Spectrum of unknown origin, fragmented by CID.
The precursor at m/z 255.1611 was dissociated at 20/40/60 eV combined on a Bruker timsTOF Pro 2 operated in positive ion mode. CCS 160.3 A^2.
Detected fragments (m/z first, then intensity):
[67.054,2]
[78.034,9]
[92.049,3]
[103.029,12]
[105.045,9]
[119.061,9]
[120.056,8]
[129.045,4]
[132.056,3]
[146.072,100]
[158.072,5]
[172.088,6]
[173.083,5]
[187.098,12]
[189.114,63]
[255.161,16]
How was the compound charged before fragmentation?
[M+H]+
Q: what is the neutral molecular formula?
C15H18N4
Compound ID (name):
2-[4-(2-methylbut-3-yn-2-yl)piperazin-1-yl]pyridine-3-carbonitrile
Please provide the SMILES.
C#CC(C)(C)N1CCN(c2ncccc2C#N)CC1
